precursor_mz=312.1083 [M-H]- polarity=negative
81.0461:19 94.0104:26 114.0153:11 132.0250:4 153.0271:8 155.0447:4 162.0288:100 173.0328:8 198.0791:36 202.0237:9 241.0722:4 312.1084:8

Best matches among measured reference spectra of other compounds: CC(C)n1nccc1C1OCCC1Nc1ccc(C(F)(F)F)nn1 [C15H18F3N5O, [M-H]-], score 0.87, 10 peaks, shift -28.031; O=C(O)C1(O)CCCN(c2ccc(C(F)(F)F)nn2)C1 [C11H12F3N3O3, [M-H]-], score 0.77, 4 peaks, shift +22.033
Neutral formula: C13H14F3N5O
Assign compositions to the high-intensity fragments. 198.0791 C10H8N5-; 162.0288 C5H3F3N3-; 81.0461 C4H5N2-
Which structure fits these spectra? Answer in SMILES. Cn1nccc1C1OCCC1Nc1ccc(C(F)(F)F)nn1
Instrument: Bruker timsTOF Pro 2
CE: 40 eV
Collision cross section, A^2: 166.2
